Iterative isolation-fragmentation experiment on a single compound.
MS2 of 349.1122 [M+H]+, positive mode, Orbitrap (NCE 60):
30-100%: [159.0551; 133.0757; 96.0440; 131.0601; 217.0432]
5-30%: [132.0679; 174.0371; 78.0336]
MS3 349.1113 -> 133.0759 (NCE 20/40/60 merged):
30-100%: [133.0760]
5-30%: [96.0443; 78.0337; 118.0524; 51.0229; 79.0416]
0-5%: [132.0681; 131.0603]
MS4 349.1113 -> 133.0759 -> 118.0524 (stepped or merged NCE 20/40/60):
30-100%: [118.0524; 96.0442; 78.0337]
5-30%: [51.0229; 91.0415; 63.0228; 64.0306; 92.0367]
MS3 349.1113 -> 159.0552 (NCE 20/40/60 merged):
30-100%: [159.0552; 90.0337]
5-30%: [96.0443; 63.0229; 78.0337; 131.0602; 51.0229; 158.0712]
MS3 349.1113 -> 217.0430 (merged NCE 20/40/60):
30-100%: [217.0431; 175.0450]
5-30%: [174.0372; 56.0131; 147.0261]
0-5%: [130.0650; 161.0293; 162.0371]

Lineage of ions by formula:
C19H17N4OS+ -(C11H8N2OS)-> C8H9N2+ -(CH3)-> C7H6N2+
C19H17N4OS+ -(C10H10N2S)-> C9H7N2O+
C19H17N4OS+ -(C8H8N2)-> C11H9N2OS+
Q: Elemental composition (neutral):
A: C19H16N4OS
Q: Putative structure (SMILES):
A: Cc1nc2ccccn2c1C(=O)NCc1cncc(-c2cccs2)c1
